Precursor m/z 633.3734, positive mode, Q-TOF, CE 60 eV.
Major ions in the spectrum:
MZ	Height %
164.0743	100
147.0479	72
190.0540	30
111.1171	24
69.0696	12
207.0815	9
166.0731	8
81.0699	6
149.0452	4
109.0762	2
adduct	[2M+H]+
neutral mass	316.1821
formula	C15H28N2O3S
precursor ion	C30H57N4O6S2+
fragments	190.0540 C7H12NO3S+; 164.0743 C6H14NO2S+; 147.0479 C6H11O2S+; 111.1171 C8H15+; 69.0696 C5H9+
rdbe	3
smiles	CC(C)(NC(=O)NCC1CCS(=O)(=O)CC1)C1CCCC1
